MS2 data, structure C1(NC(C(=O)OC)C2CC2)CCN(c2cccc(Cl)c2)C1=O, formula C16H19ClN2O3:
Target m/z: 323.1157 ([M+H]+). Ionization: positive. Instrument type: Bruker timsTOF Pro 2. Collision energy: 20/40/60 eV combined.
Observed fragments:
strong (>30%): 140.0268 [C7H7ClN+] 263.0956 [C14H16ClN2O+]
medium (5-30%): 96.0811 [C6H10N+] 113.0601 [C6H9O2+] 194.0380 [C10H9ClNO+] 211.0641 [C10H12ClN2O+] 223.0641 [C11H12ClN2O+] 291.0906 [C15H16ClN2O2+] 323.1170 [C16H20ClN2O3+]
weak (<5%): 81.0337 [C5H5O+] 110.9999 [C6H4Cl+] 124.0762 [C7H10NO+] 130.0658 [C9H8N+] 138.0111 [C7H5ClN+] 156.1026 [C8H14NO2+] 166.0431 [C9H9ClN+]
Collision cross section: 179.0
